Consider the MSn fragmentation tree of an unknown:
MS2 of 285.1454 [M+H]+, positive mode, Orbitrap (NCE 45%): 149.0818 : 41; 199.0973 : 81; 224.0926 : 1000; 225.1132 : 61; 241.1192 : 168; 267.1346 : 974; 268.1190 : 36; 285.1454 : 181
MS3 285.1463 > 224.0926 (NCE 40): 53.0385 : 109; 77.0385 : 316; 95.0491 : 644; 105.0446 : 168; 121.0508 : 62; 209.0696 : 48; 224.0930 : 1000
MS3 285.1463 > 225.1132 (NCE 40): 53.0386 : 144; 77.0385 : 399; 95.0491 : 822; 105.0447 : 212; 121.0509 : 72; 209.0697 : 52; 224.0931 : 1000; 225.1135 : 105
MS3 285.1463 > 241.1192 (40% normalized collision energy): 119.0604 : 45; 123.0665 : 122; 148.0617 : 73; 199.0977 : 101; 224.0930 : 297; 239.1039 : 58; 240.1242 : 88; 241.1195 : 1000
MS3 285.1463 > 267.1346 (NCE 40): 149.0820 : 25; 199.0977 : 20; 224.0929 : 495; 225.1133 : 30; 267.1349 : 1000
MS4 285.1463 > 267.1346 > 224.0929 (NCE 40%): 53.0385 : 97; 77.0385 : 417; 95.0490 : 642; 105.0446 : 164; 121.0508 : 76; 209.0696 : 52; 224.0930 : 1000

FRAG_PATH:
C14H17N6O+ -(C2H7NO)-> C12H10N5+
C14H17N6O+ -(CH4N2O)-> C13H13N4+
C14H17N6O+ -(C2H4O)-> C12H13N6+
C14H17N6O+ -(H2O)-> C14H15N6+ -(C2H5N)-> C12H10N5+
1. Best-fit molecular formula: C14H16N6O
2. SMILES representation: Cn1ncc2c(Nc3ccccc3)nc(NCCO)nc21
